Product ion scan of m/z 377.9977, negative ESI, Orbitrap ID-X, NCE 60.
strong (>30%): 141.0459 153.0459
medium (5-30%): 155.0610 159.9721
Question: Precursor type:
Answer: [M+Cl]-
Question: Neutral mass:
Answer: 343.0279
Question: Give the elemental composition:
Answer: C17H11Cl2N3O
Question: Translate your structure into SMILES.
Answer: N#Cc1cn(CC(=O)Nc2cccc(Cl)c2Cl)c2ccccc12
